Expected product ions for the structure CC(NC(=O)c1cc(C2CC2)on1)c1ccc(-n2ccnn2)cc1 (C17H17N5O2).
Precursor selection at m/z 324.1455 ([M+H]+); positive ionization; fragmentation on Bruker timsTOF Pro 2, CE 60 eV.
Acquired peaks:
strong (>30%): 145.0640 172.0874 [C10H10N3+]
medium (5-30%): 77.0395 [C6H5+] 78.0470 [C6H6+] 91.0548 [C7H7+] 103.0549 [C8H7+] 104.0613 [C8H8+] 115.0548 117.0578 [C8H7N+] 117.0705 118.0666 [C8H8N+] 119.0737 [C8H9N+] 130.0657 [C9H8N+] 143.0738 171.0674 [C9H7N4+] 187.0986 [C10H11N4+] 215.0939 [C11H11N4O+]
weak (<5%): 116.0501 [C8H6N+]
